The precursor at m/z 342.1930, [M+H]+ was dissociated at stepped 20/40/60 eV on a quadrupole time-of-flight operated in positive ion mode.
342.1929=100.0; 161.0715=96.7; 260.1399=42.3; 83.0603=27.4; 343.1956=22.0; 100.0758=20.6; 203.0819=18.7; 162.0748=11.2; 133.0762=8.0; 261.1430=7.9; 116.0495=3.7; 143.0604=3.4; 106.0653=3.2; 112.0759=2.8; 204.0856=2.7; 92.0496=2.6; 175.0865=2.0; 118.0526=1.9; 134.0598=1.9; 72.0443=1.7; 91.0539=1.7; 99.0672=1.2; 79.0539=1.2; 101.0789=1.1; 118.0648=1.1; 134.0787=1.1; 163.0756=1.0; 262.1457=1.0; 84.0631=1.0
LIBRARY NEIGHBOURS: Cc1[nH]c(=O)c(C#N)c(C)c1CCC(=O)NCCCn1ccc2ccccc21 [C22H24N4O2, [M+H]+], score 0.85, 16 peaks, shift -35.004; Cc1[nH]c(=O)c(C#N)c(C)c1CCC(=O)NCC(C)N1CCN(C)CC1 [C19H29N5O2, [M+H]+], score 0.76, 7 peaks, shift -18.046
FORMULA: C18H23N5O2
GROUPS: amide; nitrile; pyridine; imidazole
SMILES: Cc1[nH]c(=O)c(C#N)c(C)c1CCC(=O)NCCCn1ccnc1C
